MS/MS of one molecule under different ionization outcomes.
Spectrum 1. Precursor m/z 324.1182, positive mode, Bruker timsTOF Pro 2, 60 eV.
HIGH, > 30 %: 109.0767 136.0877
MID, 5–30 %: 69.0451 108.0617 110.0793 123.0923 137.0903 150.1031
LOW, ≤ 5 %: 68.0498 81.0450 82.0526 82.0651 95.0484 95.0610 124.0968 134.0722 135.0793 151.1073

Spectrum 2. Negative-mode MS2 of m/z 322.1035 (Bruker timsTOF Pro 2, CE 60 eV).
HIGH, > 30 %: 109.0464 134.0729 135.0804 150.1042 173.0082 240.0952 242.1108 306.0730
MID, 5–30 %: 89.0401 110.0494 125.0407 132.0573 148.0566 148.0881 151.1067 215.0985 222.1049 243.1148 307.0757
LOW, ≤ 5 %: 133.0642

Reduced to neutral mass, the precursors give 323.1109 from 324.1182 as [M+H]+, 323.1108 from 322.1035 as [M-H]-.
1. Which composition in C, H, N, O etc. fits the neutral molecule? C15H18FN3O2S
2. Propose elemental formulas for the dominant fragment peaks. from the [M+H]+ precursor, 150.1031 C8H12N3+; 81.0450 C4H5N2+
3. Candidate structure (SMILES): Cc1cc(F)cc(S(=O)(=O)Nc2cnc(C(C)(C)C)nc2)c1
